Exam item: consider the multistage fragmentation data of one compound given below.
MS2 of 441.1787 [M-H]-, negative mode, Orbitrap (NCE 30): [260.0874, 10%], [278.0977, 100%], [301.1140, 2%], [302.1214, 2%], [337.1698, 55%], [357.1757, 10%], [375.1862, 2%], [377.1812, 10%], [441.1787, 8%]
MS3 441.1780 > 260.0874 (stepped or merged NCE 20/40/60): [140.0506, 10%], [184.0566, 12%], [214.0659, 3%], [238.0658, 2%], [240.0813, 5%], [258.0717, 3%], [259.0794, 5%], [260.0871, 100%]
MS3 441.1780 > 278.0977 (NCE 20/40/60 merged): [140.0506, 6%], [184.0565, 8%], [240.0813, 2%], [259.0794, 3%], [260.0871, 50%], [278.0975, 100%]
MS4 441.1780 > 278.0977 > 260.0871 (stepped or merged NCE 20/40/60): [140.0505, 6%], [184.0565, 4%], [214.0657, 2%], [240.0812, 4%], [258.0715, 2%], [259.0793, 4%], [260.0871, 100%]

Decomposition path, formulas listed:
C25H24F3N2O2- -(C7H13F2NO2)-> C18H11FN-
formula	C25H25F3N2O2
smiles	CC1Cc2c([nH]c3ccccc23)C(c2c(F)cc(C=CC(=O)O)cc2F)N1CC(C)(C)F
